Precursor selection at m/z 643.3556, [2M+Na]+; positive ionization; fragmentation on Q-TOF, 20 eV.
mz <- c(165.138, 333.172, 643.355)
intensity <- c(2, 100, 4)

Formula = C15H26N4OS
Groups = tertiary amine; urea; thiazole
Smiles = Cc1nc(CNC(=O)N(C)CC2(N(C)C)CCC2)sc1C
